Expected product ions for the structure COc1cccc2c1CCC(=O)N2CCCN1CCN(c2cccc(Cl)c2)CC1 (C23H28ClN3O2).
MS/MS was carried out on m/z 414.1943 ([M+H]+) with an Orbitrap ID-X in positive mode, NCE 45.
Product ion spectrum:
| mass | RelativeIntensity |
| :-: | :-: |
| 162.0916 | 62 |
| 190.0866 | 41 |
| 218.1180 | 100 |
